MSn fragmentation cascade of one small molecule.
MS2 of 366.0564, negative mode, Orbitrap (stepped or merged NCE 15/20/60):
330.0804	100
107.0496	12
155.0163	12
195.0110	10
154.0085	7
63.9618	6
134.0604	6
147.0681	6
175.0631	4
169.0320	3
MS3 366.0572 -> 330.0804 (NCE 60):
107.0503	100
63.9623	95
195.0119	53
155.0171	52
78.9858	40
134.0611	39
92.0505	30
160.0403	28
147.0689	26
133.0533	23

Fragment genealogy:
C17H17ClNO4S- -(ClH)-> C17H16NO4S-
{"adduct": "[M+Cl]-", "formula": "C17H17NO4S", "smiles": "CC(=O)Nc1ccc(C(=O)CS(=O)(=O)c2ccc(C)cc2)cc1"}
